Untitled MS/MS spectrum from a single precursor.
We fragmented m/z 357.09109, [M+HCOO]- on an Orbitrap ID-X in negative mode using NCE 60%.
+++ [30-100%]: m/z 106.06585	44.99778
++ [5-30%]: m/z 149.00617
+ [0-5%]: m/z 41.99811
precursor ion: C18H17N2O4S-
formula: C17H16N2O2S
rdbe: 11
groups: urea, benzene ring, furan, thiophene
smiles: Cc1ccccc1NC(=O)NCc1cc(-c2ccoc2)cs1
